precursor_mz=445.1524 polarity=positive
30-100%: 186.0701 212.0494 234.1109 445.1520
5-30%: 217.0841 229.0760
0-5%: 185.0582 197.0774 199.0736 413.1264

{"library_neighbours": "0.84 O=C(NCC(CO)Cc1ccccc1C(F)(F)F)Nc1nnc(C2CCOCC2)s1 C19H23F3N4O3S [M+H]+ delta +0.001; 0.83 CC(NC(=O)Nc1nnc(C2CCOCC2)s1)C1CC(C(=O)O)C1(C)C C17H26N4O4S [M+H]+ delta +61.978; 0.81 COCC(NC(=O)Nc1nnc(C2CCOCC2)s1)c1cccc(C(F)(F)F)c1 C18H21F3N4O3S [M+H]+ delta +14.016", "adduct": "[M+H]+", "neutral_mass": "444.1443", "candidate_formulas": "C26H30Cl2S (+1.3 ppm), C19H23F3N4O3S (+1.9 ppm), C11H28ClF2N6O6P (-3.0 ppm), C12H29N8O4PS2 (-8.9 ppm), C17H25N4O8P (+9.3 ppm); 256 CHNOPSFCl formulas within 10 ppm", "formula": "C19H23F3N4O3S", "fragments": "234.1109 C11H15F3NO+; 217.0841 C11H12F3O+; 186.0701 C7H12N3OS+", "smiles": "COCCC(NC(=O)Nc1nnc(C2CCOCC2)s1)c1cccc(C(F)(F)F)c1", "instrument": "Bruker timsTOF Pro 2", "collision_energy": "20 eV", "ccs": "208.5"}
